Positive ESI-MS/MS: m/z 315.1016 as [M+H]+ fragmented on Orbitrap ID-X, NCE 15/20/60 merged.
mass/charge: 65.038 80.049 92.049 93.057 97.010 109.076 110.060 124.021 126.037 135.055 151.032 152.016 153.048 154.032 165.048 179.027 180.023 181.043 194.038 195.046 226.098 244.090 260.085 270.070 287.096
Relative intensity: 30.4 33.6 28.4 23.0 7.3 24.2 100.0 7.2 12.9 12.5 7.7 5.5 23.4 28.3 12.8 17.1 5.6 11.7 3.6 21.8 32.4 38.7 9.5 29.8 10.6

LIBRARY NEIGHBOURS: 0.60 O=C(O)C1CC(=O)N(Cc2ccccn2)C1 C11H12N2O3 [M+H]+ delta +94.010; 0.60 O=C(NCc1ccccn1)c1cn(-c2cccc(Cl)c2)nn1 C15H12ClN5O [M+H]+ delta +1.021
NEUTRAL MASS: 314.0950
FORMULA: C14H14N6OS
PRECURSOR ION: C14H15N6OS+
FRAGMENTS: 154.032 C7H8NOS+; 92.049 C6H6N+; 80.049 C5H6N+
SMILES: Cc1sc(-n2cnnn2)c(C(=O)NCc2ccccn2)c1C
